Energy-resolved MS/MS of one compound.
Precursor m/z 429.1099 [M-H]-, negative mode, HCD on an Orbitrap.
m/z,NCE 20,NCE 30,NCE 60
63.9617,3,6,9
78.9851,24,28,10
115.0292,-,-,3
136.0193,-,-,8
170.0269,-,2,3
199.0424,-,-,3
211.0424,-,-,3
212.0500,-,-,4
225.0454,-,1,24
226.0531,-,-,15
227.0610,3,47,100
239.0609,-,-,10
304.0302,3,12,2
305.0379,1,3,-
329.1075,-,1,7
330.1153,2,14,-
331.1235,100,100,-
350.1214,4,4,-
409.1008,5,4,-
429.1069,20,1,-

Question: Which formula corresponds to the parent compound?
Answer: C22H20F2N2O3S
Question: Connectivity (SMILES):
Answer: Cc1ccccc1CN(c1ccc(C(=O)Nc2ccc(F)cc2F)cc1)S(C)(=O)=O
Question: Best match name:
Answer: N-(2,4-difluorophenyl)-4-[(2-methylbenzyl)(methylsulfonyl)amino]benzamide
